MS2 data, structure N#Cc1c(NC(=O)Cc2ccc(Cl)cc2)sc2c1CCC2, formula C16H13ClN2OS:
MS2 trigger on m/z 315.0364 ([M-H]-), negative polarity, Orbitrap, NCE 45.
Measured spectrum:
125.0157:42 | 136.0219:100 | 162.0250:14 | 163.0328:5 | 315.0358:6
